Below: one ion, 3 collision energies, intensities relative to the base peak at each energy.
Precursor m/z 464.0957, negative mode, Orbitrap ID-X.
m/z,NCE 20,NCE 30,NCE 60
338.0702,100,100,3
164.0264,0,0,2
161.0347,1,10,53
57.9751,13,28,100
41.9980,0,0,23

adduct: [M-H]-
fragments: 338.0702 C18H13ClN3O2-; 41.9980 CNO-
formula: C23H20ClN5O2S
smiles: O=C(NCCc1c[nH]c2ccc(Cl)cc12)c1cccc(NC(=O)c2nnc(C3CC3)s2)c1
name: N-(3-{[2-(5-CHLORO-1H-INDOL-3-YL)ETHYL]CARBAMOYL}PHENYL)-5-CYCLOPROPYL-1,3,4-THIADIAZOLE-2-CARBOXAMIDE
